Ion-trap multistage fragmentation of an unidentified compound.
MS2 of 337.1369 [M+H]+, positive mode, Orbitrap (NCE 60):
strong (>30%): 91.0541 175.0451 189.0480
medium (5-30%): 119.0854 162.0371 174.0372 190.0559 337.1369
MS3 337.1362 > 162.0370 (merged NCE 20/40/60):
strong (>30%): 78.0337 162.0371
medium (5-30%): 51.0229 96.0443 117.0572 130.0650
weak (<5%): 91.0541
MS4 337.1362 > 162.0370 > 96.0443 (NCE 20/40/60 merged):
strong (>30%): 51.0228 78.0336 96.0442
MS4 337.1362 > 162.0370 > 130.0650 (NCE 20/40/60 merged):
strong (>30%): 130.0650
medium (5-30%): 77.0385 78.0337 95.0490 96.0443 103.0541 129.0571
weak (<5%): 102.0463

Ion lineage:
C20H21N2OS+ -(C11H13NO)-> C9H8NS+ -(S)-> C9H8N+
{"formula": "C20H20N2OS", "smiles": "n1ccc(CNC(=O)C(CC)c2ccccc2)cc1-c1cccs1"}
